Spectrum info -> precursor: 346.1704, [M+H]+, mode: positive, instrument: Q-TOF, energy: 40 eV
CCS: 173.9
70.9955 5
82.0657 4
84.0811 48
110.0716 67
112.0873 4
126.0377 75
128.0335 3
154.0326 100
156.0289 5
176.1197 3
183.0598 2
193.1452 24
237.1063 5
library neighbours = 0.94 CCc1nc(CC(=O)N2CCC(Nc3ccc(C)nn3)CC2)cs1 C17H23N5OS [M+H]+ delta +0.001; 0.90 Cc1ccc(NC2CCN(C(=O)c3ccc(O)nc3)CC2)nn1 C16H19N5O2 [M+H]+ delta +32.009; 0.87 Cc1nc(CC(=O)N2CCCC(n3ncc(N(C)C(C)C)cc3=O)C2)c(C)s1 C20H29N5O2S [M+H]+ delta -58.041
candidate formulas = C17H23N5OS (+2.3 ppm), C15H28N3O2PS (-2.5 ppm), C12H29FN3O3PS (-5.8 ppm), C11H26Cl2FN7 (+5.9 ppm); 45 CHNOPSFCl formulas within 10 ppm
formula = C17H23N5OS
precursor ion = C17H24N5OS+
fragments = 237.1063 C12H17N2OS+, 193.1452 C10H17N4+, 176.1197 C10H14N3+, 154.0326 C7H8NOS+, 126.0377 C6H8NS+, 110.0716 C5H8N3+, 84.0811 C5H10N+, 82.0657 C5H8N+
groups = amide; piperidine; thiazole
smiles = CCc1nc(CC(=O)N2CCC(N(C)c3cccnn3)CC2)cs1
